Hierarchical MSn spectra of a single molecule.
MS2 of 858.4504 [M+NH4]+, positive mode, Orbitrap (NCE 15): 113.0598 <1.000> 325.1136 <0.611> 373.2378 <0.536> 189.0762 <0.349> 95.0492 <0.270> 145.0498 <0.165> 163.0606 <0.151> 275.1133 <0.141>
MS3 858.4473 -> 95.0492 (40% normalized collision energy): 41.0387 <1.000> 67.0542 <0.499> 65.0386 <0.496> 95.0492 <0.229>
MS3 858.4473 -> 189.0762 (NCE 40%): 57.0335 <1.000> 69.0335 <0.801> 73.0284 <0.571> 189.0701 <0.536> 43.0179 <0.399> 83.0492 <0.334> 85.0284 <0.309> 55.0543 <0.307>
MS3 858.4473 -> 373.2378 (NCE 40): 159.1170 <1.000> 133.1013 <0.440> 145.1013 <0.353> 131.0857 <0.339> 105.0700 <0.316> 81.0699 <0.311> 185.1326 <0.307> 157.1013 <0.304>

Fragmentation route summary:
C42H68NO17+ -(C36H61NO16)-> C6H7O+
C42H68NO17+ -(C34H55NO12)-> C8H13O5+
C42H68NO17+ -(C19H35NO13)-> C23H33O4+
{"formula": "C42H64O17", "class": "Steroids and steroid derivatives / Steroidal glycosides", "smiles": "COC1CC(OC2CCC3(C)C(=CCC4C3CCC3(C)C(C5=CC(=O)OC5)CCC43O)C2)OC(C)C1OC1OC(COC2OC(CO)C(O)C(O)C2O)C(O)C(O)C1O"}
